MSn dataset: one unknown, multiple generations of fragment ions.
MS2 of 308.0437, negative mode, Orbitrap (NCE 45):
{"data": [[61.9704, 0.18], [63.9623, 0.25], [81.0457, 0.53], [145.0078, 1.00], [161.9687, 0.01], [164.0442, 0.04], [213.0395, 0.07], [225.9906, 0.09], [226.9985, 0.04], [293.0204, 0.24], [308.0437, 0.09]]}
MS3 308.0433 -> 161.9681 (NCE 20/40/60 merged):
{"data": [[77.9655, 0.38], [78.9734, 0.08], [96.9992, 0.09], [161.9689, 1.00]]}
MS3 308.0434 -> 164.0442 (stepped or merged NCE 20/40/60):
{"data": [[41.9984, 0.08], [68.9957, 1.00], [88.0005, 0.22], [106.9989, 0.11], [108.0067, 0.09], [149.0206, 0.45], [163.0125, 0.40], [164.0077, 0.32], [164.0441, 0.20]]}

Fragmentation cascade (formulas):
C9H9F3N5O2S- -(C4H4N2O2S)-> C5H5F3N3-
Which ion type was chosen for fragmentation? [M-H]-
What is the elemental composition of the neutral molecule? C9H10F3N5O2S
Proposed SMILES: Cn1cc(S(=O)(=O)Nc2cn(C)nc2C(F)(F)F)cn1
Any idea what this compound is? 1-methyl-N-[1-methyl-3-(trifluoromethyl)-1H-pyrazol-4-yl]-1H-pyrazole-4-sulfonamide
